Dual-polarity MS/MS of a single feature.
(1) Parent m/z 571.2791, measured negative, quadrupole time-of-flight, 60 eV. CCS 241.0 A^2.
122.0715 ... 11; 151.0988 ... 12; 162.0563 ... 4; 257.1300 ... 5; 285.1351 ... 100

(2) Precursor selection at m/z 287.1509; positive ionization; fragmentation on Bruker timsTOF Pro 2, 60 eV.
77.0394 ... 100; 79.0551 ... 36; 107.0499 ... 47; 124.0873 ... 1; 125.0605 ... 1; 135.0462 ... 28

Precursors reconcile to 286.1432 from 571.2791 as [2M-H]-; 286.1436 from 287.1509 as [M+H]+.
Question: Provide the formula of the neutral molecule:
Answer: C15H18N4O2
Question: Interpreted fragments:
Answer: from the [M+H]+ precursor, 107.0499 C7H7O+, 79.0551 C6H7+, 77.0394 C6H5+
Question: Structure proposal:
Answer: c1cc(C(=O)N2CCC(c3n[nH]c(C)n3)C2)cc(O)c1C
Question: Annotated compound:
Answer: 2-methyl-5-[3-(5-methyl-1H-1,2,4-triazol-3-yl)pyrrolidine-1-carbonyl]phenol
